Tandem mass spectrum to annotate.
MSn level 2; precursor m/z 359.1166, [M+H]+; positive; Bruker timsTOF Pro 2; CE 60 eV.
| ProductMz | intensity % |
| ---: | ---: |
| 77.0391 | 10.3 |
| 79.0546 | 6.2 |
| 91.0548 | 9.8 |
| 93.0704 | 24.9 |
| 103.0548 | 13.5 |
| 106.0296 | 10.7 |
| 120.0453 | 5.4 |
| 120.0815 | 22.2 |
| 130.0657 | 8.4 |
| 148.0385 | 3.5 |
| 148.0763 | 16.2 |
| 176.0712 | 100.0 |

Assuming [M+H]+, subtracting the adduct gives 359.1166 - 1.0073 = 358.1093 Da for the neutral.
Elemental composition C19H19ClN2O3 (+2.5 ppm, RDBE 11), picked from 105 formulas within 10 ppm.
Can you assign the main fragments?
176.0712 C10H10NO2+, loss of C9H10ClNO
148.0763 C9H10NO+, loss of C10H10ClNO2
130.0657 C9H8N+, loss of C10H12ClNO3
120.0815 C8H10N+, loss of C11H10ClNO3
106.0296 C6H4NO+, loss of C13H16ClNO2
103.0548 C8H7+, loss of C11H13ClN2O3
93.0704 C7H9+, loss of C12H11ClN2O3
91.0548 C7H7+, loss of C12H13ClN2O3
77.0391 C6H5+, loss of C13H15ClN2O3; phenyl
Solution: 3-[3-(2-chlorophenoxy)azetidine-1-carbonyl]-1,2,5,6,7,8-hexahydroquinolin-2-one (C19H19ClN2O3), SMILES O=C(c1cc2c([nH]c1=O)CCCC2)N1CC(Oc2ccccc2Cl)C1.
